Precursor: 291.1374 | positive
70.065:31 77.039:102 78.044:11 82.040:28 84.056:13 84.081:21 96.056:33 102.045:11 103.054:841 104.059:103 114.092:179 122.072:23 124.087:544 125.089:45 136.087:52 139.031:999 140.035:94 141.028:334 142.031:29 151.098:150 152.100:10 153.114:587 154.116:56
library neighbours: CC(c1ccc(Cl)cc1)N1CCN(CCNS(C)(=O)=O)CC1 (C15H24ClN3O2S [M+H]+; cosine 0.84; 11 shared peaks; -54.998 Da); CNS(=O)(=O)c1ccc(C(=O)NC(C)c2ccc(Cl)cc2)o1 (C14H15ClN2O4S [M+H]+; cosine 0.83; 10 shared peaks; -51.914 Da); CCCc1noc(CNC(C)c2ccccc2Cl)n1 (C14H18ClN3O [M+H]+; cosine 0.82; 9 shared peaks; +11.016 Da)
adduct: [M+H]+
formula: C15H19ClN4
fragments: 153.114 C7H13N4+, 151.098 C7H11N4+, 139.031 C8H8Cl+, 136.087 C7H10N3+, 124.087 C6H10N3+, 103.054 C8H7+, 96.056 C4H6N3+, 77.039 C6H5+
groups: tertiary amine, benzene ring, piperidine, aryl chloride
smiles: CC(c1ccc(Cl)cc1)N1CCCC(c2nnc[nH]2)C1
instrument: Bruker timsTOF Pro 2
collision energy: 40 eV
ccs: 169.8
